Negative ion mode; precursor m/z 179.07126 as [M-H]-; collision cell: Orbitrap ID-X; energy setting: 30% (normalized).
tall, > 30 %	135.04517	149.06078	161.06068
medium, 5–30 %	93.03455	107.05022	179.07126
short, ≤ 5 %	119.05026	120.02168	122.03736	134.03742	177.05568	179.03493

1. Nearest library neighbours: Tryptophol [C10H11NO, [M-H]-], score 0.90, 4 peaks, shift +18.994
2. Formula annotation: C10H12O3
3. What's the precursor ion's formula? C10H11O3-
4. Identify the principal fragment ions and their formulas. 161.06068 C10H9O2-; 149.06078 C9H9O2-; 135.04517 C8H7O2-; 107.05022 C7H7O-; 93.03455 C6H5O-
5. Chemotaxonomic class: Organooxygen compounds / Carbonyl compounds
6. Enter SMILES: CC(=O)c1ccc(O)c(CCO)c1
